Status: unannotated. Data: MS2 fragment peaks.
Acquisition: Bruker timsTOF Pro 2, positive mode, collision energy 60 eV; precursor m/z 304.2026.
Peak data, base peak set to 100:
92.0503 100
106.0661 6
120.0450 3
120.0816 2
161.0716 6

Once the [M+H]+ adduct is accounted for, M = 304.2026 - 1.0073 = 303.1953 Da.
10 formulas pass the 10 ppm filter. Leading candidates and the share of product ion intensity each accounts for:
C10H25N9S -0.1 ppm, 93%
C17H25N3O2 +2.1 ppm, 100%
C10H22FN9O +7.2 ppm, 93%
C12H23F2N7 -9.8 ppm, 93%
C17H25N3O2 was retained as the molecular formula: +2.1 ppm, RDBE 7, best fragment agreement.
Consistent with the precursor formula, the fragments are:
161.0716 C9H9N2O+, loss of C8H17NO
106.0661 C7H8N+, loss of C10H18N2O2
92.0503 C6H6N+, loss of C11H20N2O2
Here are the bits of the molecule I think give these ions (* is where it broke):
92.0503 *c1ncccc1C
The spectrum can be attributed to 2-[(2S,4S)-4-methoxy-2-[(pyrrolidin-1-yl)methyl]pyrrolidine-1-carbonyl]-3-methylpyridine, C17H25N3O2, COC1CC(CN2CCCC2)N(C(=O)c2ncccc2C)C1.
